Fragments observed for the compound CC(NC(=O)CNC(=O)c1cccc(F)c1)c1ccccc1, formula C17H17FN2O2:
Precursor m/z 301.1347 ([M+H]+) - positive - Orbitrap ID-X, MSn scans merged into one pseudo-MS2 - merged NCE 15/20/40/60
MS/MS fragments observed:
#m/z  RA
51.0229  205
75.0228  394
77.0385  188
79.0540  175
95.0490  223
103.0540  119
105.0697  843
113.0396  437
123.0239  1000
123.0350  269
180.0455  472
